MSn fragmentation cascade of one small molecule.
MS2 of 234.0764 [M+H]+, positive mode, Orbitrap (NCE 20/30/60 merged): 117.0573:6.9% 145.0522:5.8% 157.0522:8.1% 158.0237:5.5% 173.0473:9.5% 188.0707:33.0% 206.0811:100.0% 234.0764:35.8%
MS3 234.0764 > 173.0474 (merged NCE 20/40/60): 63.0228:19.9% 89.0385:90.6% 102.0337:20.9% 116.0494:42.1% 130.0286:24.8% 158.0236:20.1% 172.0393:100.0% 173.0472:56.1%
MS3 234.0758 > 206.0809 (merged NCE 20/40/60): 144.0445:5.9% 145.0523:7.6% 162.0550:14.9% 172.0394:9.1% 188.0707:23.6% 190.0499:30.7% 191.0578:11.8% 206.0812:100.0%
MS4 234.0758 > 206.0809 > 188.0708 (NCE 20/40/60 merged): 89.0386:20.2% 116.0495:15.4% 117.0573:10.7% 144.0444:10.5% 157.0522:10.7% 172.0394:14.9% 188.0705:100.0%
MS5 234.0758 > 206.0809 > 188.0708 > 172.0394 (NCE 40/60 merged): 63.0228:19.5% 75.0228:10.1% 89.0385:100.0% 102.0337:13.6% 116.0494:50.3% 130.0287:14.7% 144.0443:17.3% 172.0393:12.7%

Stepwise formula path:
C12H12NO4+ -(C2H5O2)-> C10H7NO2+
C12H12NO4+ -(CO)-> C11H12NO3+ -(H2O)-> C11H10NO2+ -(CH4)-> C10H6NO2+
Q: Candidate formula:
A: C12H11NO4
Q: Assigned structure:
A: COc1cc2ccc(C(=O)O)nc2cc1OC
Q: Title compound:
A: 6,7-Dimethoxyquinoline-2-carboxylic acid
